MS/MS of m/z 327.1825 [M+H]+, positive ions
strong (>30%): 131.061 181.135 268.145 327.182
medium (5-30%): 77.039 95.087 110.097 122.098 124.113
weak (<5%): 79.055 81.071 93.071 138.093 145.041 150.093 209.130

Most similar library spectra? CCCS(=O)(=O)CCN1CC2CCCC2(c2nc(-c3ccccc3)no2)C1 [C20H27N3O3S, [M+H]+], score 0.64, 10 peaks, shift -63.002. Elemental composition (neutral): C18H22N4O2. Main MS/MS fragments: 268.145 C16H18N3O+, 181.135 C10H17N2O+, 131.061 C8H7N2+, 122.098 C8H12N+, 77.039 C6H5+. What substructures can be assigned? amide; tertiary amine; benzene ring; pyrrolidine. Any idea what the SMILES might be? CNC(=O)CN1CC2CCCC2(c2nc(-c3ccccc3)no2)C1. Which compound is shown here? 2-[(3aS,6aS)-3a-(3-phenyl-1,2,4-oxadiazol-5-yl)-octahydrocyclopenta[c]pyrrol-2-yl]-N-methylacetamide. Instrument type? Bruker timsTOF Pro 2. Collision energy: stepped 20/40/60 eV. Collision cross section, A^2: 180.4.
